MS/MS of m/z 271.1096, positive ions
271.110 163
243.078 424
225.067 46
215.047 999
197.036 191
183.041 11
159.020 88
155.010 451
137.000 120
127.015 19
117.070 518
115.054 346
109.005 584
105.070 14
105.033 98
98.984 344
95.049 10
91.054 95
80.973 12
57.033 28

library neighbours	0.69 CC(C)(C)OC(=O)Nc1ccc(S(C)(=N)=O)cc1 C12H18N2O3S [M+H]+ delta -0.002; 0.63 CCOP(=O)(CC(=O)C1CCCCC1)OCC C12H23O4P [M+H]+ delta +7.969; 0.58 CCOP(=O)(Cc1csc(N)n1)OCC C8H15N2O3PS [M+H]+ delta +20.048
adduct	[M+H]+
neutral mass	270.1021
formula	C13H19O4P
fragments	243.078 C11H16O4P+; 215.047 C9H12O4P+; 197.036 C9H10O3P+; 117.070 C9H9+; 115.054 C9H7+; 109.005 C2H6O3P+; 105.033 C7H5O+; 91.054 C7H7+
smiles	CCOP(=O)(OCC)C(C)C(=O)c1ccccc1
instrument	Orbitrap ID-X
collision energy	NCE 20/30/60 merged
